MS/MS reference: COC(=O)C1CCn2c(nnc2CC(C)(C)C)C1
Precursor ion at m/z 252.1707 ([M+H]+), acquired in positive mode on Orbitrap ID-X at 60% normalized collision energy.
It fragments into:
+++ above 30% of base peak: 136.0866 [C7H10N3+]. ++ 5-30%: 57.0696 [C4H9+], 95.0600, 96.0440, 134.0709 [C7H8N3+], 192.1493 [C11H18N3+], 195.1001 [C9H13N3O2+], 196.1079 [C9H14N3O2+], 252.1706 [C13H22N3O2+]. + below 5%: 59.0488 [C3H7O+], 67.0538 [C5H7+], 68.0491, 78.0334, 97.0756, 135.0788 [C7H9N3+], 194.0923 [C9H12N3O2+].
